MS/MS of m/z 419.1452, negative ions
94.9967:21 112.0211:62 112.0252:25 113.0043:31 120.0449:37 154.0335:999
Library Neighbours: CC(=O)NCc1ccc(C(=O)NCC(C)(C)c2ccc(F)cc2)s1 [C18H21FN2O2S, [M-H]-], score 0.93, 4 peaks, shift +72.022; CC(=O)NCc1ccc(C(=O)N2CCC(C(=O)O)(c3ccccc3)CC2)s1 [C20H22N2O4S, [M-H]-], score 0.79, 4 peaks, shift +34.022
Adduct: [M+HCOO]-
Formula: C20H23FN2O2S
Fragments: 154.0335 C7H8NOS-
Name: 5-(acetamidomethyl)-N-{[1-(4-fluorophenyl)cyclopentyl]methyl}thiophene-2-carboxamide
Smiles: CC(=O)NCc1ccc(C(=O)NCC2(c3ccc(F)cc3)CCCC2)s1
Instrument: Bruker timsTOF Pro 2
Collision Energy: 40 eV
Ccs: 199.6
